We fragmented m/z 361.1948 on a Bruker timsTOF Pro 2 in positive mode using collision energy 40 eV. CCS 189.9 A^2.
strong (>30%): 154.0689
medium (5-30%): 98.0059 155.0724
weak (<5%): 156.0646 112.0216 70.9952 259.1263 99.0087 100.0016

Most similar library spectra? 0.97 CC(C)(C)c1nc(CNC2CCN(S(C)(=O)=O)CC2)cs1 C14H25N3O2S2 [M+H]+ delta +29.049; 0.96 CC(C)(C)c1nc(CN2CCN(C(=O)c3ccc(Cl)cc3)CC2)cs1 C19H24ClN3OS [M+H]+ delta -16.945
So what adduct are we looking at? [M+H]+
What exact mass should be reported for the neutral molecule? 360.1871
Formula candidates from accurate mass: C28H24 (-0.8 ppm), C16H31ClF2O4 (-1.0 ppm), C20H28N2O2S (+1.0 ppm), C17H26F2N2O4 (+4.1 ppm), C17H27ClF2N4 (-4.7 ppm); 60 CHNOPSFCl formulas within 10 ppm
Neutral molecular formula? C20H28N2O2S
Assigned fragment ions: 154.0689 C8H12NS+; 98.0059 C4H4NS+
Seeing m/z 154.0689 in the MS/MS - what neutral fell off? C12H17NO2
Write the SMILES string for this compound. CC(C)(C)OC(=O)C(NCc1csc(C(C)(C)C)n1)c1ccccc1
Exam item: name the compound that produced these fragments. tert-butyl (2S)-2-{[(2-tert-butyl-1,3-thiazol-4-yl)methyl]amino}-2-phenylacetate
